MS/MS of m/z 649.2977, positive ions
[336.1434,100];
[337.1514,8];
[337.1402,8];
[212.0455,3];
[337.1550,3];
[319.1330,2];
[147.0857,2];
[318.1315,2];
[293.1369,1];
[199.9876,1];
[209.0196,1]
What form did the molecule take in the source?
[2M+Na]+
What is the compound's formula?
C16H19N5O2
What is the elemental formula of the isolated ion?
C32H38N10NaO4+
Annotate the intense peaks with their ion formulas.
336.1434 C16H19N5NaO2+; 212.0455 C11H6N3O2+
Annotation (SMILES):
NC(=O)CN(C(=O)c1cnn(-c2ccccc2)n1)C1CCCC1
Instrument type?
Bruker timsTOF Pro 2
Energy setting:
60 eV
Collision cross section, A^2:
247.3
